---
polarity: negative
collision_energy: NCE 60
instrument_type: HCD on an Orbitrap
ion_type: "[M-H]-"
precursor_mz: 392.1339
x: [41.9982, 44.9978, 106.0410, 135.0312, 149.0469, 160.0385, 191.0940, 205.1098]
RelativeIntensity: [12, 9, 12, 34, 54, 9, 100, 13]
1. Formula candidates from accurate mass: C18H18F3N5O2 (-0.2 ppm), C12H28NO11P (+3.0 ppm), C13H27ClF2N3O4P (+4.1 ppm); 61 CHNOPSFCl formulas within 5 ppm
2. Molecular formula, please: C18H18F3N5O2
3. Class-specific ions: 41.9982 = cyanate
4. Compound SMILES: CC(C)(C)n1ncc2c(=O)n(CC(=O)Nc3ccccc3C(F)(F)F)cnc21
